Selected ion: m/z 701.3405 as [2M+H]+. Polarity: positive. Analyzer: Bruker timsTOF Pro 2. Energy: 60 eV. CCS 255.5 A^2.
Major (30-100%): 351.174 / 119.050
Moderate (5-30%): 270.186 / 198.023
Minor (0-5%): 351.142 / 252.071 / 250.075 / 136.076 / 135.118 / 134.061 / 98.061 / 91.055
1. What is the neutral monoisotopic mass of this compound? 350.1664
2. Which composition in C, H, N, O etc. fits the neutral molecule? C18H26N2O3S
3. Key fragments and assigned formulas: 270.186 C18H24NO+; 198.023 C8H8NO3S+; 119.050 C8H7O+
4. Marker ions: 91.055 = benzyl/tropylium
5. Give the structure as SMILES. NS(=O)(=O)Cc1cccc(C(=O)N2CCCC2C2CCCCC2)c1
